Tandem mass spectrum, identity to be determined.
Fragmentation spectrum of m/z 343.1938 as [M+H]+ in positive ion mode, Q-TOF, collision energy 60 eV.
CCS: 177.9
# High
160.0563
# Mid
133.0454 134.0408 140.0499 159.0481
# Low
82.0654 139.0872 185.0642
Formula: C19H23FN4O
Smiles: CN1CCN(C2CCN(Cc3ccc(F)c4cccnc34)CC2)C1=O
